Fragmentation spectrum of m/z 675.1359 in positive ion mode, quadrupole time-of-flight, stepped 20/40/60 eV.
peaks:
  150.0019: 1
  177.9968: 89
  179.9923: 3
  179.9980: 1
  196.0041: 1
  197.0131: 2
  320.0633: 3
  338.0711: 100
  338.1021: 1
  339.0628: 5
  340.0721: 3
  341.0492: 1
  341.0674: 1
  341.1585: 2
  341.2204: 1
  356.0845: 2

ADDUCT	[2M+H]+
FORMULA	C16H11N5O2S
GROUPS	amide, benzene ring, furan, thiazole
SMILES	O=C(Nc1cccc(-c2nnc[nH]2)c1)c1csc(-c2ccoc2)n1
